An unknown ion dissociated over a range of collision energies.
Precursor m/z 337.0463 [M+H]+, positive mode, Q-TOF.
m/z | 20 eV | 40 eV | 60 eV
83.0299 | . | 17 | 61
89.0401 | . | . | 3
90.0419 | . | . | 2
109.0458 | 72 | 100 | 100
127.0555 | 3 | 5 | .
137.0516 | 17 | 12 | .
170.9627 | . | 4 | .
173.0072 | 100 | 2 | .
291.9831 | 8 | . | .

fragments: 173.0072 C7H6FO2S+; 137.0516 C4H7F2N2O+
formula: C12H11F3N2O4S
name: N-[3-(difluoromethoxy)-5-methyl-1,2-oxazol-4-yl]-4-fluoro-3-methylbenzene-1-sulfonamide
smiles: Cc1cc(S(=O)(=O)Nc2c(OC(F)F)noc2C)ccc1F
